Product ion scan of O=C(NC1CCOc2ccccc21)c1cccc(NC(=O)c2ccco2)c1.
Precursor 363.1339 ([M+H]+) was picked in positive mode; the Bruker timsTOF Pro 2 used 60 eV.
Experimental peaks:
77.039[11] "C6H5+", 79.054[15] "C6H7+", 91.054[2] "C7H7+", 95.013[20] "C5H3O2+", 103.054[18] "C8H7+", 105.070[100] "C8H9+", 115.055[2] "C9H7+", 130.066[5] "C9H8N+", 133.065[43] "C9H9O+", 158.061[5] "C10H8NO+", 186.056[4] "C11H8NO2+"
CCS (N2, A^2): 203.1
